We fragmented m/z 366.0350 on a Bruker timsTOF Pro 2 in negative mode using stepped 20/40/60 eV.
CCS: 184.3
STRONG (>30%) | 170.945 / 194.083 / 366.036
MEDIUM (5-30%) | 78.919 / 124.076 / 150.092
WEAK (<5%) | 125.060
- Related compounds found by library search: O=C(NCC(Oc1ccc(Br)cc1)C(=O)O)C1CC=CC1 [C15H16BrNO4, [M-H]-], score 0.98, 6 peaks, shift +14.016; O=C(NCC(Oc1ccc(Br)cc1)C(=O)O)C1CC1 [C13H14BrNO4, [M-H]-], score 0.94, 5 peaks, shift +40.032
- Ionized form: [M-H]-
- Identify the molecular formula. C16H18BrNO4
- Main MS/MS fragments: 194.083 C10H12NO3-, 170.945 C6H4BrO-, 150.092 C9H12NO-, 124.076 C7H10NO-, 78.919 Br-
- Hallmark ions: 78.919 = bromide
- Give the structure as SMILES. O=C(NCC(Oc1ccc(Br)cc1)C(=O)O)C1CC=CCC1
